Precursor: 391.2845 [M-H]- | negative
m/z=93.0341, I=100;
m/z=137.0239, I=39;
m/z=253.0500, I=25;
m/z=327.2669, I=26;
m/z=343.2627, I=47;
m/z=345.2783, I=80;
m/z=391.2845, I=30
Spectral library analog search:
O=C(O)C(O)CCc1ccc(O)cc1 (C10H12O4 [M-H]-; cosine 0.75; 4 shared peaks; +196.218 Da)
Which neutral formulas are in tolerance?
C18H41N4O3P (+0.4 ppm), C22H42F2OS (-1.7 ppm), C24H40O4 (-2.3 ppm), C22H39F3O2 (+4.0 ppm); 10 CHNOPSFCl formulas within 5 ppm
Proposed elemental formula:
C24H40O4
Substructure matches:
carboxylic acid; alcohol; steroid-type tetracycle
Top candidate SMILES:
C(CC(C)C1CCC2C3CCC4CC(O)CCC4(C)C3CC(O)C12C)C(=O)O
Molecule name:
Deoxycholic acid
Instrument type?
Orbitrap ID-X
Which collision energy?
NCE 60
